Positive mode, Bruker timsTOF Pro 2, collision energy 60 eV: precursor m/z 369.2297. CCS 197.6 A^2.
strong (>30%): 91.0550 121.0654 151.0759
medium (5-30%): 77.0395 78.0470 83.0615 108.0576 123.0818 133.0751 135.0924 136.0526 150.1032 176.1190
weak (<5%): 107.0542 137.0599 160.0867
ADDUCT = [M+H]+
FORMULA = C21H28N4O2
NAME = 2-cyclopropyl-N-{1-[(3,5-dimethoxyphenyl)methyl]pyrrolidin-3-yl}-6-methylpyrimidin-4-amine
SMILES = N1(Cc2cc(OC)cc(OC)c2)CCC(Nc2cc(C)nc(C3CC3)n2)C1
